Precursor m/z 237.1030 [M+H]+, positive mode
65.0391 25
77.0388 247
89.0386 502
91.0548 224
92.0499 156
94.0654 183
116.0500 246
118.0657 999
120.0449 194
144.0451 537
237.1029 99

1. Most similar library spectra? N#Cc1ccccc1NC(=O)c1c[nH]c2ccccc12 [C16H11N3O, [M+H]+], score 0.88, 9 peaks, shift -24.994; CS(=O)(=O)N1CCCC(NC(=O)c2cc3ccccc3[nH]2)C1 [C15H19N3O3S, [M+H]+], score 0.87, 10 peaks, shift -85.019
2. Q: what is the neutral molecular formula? C15H12N2O
3. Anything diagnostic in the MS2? 77.0388 = phenyl
4. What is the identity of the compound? N-Phenyl-1H-indole-2-carboxamide
5. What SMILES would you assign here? c1ccc2[nH]c(C(=O)Nc3ccccc3)cc2c1
6. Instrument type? Bruker timsTOF Pro 2
7. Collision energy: stepped 20/40/60 eV
8. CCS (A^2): 153.4
